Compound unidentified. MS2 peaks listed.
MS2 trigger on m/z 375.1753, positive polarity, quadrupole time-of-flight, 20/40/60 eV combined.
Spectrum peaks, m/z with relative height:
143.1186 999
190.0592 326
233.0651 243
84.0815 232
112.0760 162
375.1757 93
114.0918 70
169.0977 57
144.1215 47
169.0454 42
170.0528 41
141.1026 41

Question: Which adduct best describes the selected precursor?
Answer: [M+H]+
Question: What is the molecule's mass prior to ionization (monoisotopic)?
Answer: 374.1678
Question: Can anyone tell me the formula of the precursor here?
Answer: C15H22F3N6O2+
Question: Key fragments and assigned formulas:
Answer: 233.0651 C8H8F3N4O+; 190.0592 C7H7F3N3+; 143.1186 C7H15N2O+
Question: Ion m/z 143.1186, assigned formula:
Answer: C7H15N2O+
Question: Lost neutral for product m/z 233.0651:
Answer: C7H14N2O
Question: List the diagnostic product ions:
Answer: 84.0815 = tetrahydropyridinium (piperidine type)
Question: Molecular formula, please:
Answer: C15H21F3N6O2
Question: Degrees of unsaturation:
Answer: 7
Question: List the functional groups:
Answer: amide; urea; piperidine; pyrimidine; trifluoromethyl
Question: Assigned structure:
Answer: CNC(=O)C1CCCN(C(=O)NCCNc2nccc(C(F)(F)F)n2)C1
